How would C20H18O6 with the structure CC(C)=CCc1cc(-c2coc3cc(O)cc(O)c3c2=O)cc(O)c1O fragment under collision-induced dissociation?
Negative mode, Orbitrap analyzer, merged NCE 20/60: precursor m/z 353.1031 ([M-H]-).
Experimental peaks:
151.003 41
162.032 28
227.035 38
241.050 31
255.030 33
269.045 81
284.032 63
297.040 131
298.048 62
309.041 22
353.103 999
